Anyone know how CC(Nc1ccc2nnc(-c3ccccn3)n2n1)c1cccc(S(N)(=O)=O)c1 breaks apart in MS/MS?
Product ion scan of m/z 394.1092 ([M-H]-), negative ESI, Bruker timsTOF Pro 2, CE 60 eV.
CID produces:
strong (>30%): 141.0460 196.0632
medium (5-30%): 79.9808 89.0149 92.0500 166.0406 168.0564 182.0292
weak (<5%): 117.0468 133.0762 169.0522
CCS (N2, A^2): 187.4
